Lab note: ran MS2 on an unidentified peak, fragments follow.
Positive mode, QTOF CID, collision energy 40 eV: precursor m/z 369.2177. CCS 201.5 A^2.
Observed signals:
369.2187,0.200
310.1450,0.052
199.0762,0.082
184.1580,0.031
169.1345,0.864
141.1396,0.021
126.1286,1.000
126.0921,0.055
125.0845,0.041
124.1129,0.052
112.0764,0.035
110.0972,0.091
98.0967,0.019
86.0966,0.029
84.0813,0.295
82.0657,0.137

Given [M+H]+, one obtains M = 369.2177 - 1.0073 = 368.2104 Da.
With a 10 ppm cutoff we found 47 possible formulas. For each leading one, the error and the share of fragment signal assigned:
C22H28N2O3 +1.2 ppm, 100%
C12H26F2N8O3 +2.3 ppm, 100%
C17H29ClN6O +3.5 ppm, 100%
Fragment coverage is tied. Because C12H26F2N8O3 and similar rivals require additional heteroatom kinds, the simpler C22H28N2O3 is chosen (+1.2 ppm; RDBE 10).
Peak-by-peak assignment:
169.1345 C9H17N2O+, loss of C13H12O2
126.1286 C8H16N+, loss of C14H13NO3
110.0972 C7H12N+, loss of C15H17NO3
84.0813 C5H10N+, loss of C17H19NO3; tetrahydropyridinium (piperidine type)
82.0657 C5H8N+, loss of C17H21NO3
Matched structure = 2-(4-phenoxyphenoxy)-N-[1-(propan-2-yl)piperidin-4-yl]acetamide, C22H28N2O3, CC(C)N1CCC(NC(=O)COc2ccc(Oc3ccccc3)cc2)CC1
